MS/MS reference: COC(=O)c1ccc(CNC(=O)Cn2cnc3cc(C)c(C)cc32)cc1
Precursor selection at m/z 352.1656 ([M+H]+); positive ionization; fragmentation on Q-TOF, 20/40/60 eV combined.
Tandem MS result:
352.1663/100.0 = C20H22N3O3+
320.1398/18.3 = C19H18N3O2+
292.1448/2.8 = C18H18N3O+
187.0870/3.8 = C11H11N2O+
159.0922/24.6 = C10H11N2+
149.0603/19.1 = C9H9O2+
147.0922/51.0 = C9H11N2+
145.0763/3.8 = C9H9N2+
132.0684/3.9 = C8H8N2+
131.0592/2.7 = C8H7N2+
121.0653/23.3 = C8H9O+
91.0546/4.0 = C7H7+
77.0386/2.5 = C6H5+
Collision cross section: 187.7
